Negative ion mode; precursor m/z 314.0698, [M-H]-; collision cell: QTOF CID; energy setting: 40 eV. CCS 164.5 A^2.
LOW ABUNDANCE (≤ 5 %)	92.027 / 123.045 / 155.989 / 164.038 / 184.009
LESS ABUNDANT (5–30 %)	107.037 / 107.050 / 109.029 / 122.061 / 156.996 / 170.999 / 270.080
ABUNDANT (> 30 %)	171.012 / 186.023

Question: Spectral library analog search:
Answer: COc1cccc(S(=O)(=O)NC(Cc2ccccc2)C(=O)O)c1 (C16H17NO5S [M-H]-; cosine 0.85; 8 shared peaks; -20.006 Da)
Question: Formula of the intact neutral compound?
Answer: C13H17NO6S
Question: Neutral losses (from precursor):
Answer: CO2 (carbon dioxide) to 270.080
Question: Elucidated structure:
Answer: COc1cccc(S(=O)(=O)N2CCC(OC)(C(=O)O)C2)c1
